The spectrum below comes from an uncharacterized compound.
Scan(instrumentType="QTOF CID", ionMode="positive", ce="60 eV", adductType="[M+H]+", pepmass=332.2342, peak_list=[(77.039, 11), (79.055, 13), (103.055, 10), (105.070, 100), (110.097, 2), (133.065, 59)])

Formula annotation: C19H29N3O2
SMILES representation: N(C)(C)C(=O)CN1CCC(CNC(=O)c2c(C)cccc2C)CC1
